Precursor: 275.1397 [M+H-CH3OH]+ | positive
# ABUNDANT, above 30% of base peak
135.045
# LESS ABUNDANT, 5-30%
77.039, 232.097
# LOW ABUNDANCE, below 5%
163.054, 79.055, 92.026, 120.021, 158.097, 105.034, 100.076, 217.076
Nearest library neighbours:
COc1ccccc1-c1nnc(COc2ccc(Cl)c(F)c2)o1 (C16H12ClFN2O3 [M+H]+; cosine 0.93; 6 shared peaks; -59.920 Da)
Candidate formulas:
C9H22N8O2S (0.0 ppm), C16H28ClFS (+0.7 ppm), C16H22N2O4 (+2.2 ppm), C15H25F2O2P (+8.5 ppm); 24 CHNOPSFCl formulas within 10 ppm
What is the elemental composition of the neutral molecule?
C16H22N2O4
Deduce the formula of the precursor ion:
C15H19N2O3+
Substructure-indicative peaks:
135.045 = methylenedioxybenzyl or methoxybenzoyl; 77.039 = phenyl
Unsaturation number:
7
Proposed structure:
CNC(=O)C1(COC)CCCN1C(=O)c1ccccc1OC
Instrument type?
Bruker timsTOF Pro 2
CE:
40 eV
CCS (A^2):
158.6
